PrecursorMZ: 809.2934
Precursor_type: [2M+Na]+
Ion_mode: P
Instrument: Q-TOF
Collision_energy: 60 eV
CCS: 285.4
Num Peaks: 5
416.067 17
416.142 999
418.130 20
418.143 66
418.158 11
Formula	C22H23N3O2S
Rdbe	13
